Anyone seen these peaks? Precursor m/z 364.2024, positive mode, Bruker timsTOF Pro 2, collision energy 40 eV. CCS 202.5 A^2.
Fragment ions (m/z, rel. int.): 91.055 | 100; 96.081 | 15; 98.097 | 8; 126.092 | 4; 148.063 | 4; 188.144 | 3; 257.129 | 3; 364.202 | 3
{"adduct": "[M+H]+", "formula": "C22H25N3O2", "smiles": "CC1(C(=O)Nc2ccc3c(c2)CC(=O)N3)CCN(Cc2ccccc2)CC1"}
